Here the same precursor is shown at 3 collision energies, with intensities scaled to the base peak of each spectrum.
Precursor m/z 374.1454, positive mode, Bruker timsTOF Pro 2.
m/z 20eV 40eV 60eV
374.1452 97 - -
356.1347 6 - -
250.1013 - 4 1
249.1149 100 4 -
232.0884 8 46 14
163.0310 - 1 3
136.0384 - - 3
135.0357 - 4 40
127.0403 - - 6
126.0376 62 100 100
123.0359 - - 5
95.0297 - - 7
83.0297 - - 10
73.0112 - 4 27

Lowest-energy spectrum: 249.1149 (C12H14FN4O+) on top. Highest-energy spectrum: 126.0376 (C6H8NS+) on top.
{"adduct": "[M+H]+", "formula": "C18H20FN5OS", "smiles": "CCCc1nc(C(=O)NCCc2ncc(C)s2)nn1-c1ccccc1F"}
